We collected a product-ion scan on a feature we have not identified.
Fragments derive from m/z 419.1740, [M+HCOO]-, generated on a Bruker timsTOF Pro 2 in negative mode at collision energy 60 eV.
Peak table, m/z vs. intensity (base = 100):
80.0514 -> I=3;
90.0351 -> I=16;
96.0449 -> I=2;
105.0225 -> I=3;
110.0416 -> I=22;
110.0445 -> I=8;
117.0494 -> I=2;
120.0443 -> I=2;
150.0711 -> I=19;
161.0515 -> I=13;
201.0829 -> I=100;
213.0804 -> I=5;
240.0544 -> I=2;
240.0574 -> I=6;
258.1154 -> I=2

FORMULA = C19H23FN4O3
GROUPS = amide, lactam, methoxy, benzene ring, pyrazole, aryl fluoride
SMILES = C1(c2cnn(-c3ccc(F)cc3)c2)C(CNC(=O)C(C)OC)CC(=O)N1C
